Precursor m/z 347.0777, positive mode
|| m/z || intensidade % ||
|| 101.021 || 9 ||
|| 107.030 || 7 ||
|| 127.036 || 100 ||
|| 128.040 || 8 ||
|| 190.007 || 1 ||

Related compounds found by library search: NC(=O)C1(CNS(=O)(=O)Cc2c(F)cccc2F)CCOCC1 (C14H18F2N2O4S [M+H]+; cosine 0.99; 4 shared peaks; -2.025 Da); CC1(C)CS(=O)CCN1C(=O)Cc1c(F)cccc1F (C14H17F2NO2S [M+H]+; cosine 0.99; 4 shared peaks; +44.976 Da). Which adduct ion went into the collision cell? [M+H]+. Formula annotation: C16H12F2N4OS. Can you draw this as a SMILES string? CN(Cc1ccc(F)cc1F)C(=O)c1csc(-c2cnccn2)n1. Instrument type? Bruker timsTOF Pro 2. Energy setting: 60 eV. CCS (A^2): 176.0.
